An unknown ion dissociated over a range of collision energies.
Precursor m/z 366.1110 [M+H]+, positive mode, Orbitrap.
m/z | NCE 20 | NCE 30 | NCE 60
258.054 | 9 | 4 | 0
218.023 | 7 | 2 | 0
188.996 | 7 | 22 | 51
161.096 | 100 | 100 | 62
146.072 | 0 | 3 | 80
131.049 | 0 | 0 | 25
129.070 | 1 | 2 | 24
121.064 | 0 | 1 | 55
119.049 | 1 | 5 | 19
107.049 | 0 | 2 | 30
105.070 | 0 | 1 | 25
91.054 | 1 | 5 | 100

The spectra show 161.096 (C11H13O+) as the strongest signal at low energy, with 91.054 (C7H7+) taking its place at high energy.
fragments: 188.996 C5H5N2O4S+, 161.096 C11H13O+, 131.049 C9H7O+, 129.070 C10H9+, 121.064 C8H9O+, 119.049 C8H7O+, 107.049 C7H7O+, 105.070 C8H9+
formula: C16H19N3O5S
smiles: COc1cccc(C2CCCN2S(=O)(=O)c2cnn(CC(=O)O)c2)c1
